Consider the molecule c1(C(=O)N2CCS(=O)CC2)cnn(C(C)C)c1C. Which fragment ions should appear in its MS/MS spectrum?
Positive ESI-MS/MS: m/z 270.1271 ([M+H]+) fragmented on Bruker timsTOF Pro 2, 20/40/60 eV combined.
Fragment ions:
mz;INTENSITY
82.030;2.9
102.038;2.7
109.040;100.0
120.049;2.0
127.051;2.9
151.087;27.2
169.098;2.1
228.081;14.3
270.128;43.6
